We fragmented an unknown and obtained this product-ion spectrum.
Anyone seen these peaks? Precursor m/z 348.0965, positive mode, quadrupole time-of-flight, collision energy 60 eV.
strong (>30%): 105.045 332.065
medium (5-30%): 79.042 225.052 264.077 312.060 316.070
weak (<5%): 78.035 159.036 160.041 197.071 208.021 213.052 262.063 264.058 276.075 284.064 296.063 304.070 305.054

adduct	[M+H]+
formula	C17H12F3N3O2
smiles	COc1ccccc1Oc1cc(C(F)(F)F)nc(-c2cccnc2)n1
name	4-(2-methoxyphenoxy)-2-(pyridin-3-yl)-6-(trifluoromethyl)pyrimidine
